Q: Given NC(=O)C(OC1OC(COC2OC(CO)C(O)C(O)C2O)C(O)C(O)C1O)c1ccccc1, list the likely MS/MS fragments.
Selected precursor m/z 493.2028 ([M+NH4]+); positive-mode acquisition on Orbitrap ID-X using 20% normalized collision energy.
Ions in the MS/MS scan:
          mz    abundance   assignment
     85.0282          2.1      C4H5O2+
    134.0601         29.9      C8H8NO+
    145.0497          3.9      C6H9O4+
    152.0708        100.0    C8H10NO2+
